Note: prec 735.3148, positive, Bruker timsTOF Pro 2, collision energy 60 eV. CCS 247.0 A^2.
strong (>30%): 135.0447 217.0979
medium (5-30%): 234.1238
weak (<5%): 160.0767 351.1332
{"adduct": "[2M+H]+", "neutral_mass": "367.1532", "formula": "C20H21N3O4", "fragments": "234.1238 C12H16N3O2+, 217.0979 C12H13N2O2+, 135.0447 C8H7O2+", "smiles": "Cc1ccc(O)c(C(=O)NCc2ccc(C(=O)N3CCNC(=O)C3)cc2)c1"}
